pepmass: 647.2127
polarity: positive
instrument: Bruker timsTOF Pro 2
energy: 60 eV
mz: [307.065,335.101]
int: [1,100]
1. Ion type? [2M+Na]+
2. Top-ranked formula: C17H16N2O4
3. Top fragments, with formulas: 335.101 C17H16N2NaO4+
